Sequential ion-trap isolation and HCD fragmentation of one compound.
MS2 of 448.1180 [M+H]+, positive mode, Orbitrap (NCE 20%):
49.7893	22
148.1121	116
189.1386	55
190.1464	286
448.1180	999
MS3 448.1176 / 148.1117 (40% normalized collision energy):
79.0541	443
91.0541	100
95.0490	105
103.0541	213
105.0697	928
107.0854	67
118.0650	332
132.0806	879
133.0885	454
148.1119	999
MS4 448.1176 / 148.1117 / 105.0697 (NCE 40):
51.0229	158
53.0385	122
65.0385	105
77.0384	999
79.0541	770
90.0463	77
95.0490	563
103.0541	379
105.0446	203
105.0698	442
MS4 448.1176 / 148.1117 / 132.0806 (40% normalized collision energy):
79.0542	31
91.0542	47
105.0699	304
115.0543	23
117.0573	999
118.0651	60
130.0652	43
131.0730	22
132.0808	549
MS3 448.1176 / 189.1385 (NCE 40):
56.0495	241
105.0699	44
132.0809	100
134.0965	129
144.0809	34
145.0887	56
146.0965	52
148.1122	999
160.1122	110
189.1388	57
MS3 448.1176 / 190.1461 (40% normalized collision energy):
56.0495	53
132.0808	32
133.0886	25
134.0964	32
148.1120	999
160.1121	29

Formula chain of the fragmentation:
C21H26N3O2S3+, minus C11H12N2O2S3 gives C10H14N+, minus C2H5N gives C8H9+
C21H26N3O2S3+, minus C11H12N2O2S3 gives C10H14N+, minus CH4 gives C9H10N+
C21H26N3O2S3+, minus C9H9NO2S3 gives C12H17N2+
C21H26N3O2S3+, minus C9H8NO2S3 gives C12H18N2+
Q: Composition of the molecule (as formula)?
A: C21H25N3O2S3
Q: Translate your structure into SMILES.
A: Cc1nc(-c2cc(S(=O)(=O)N3CCN(c4cccc(C)c4C)CC3)c(C)s2)cs1
Q: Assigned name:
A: 1-(2,3-DIMETHYLPHENYL)-4-{[2-METHYL-5-(2-METHYL-1,3-THIAZOL-4-YL)THIOPHEN-3-YL]SULFONYL}PIPERAZINE
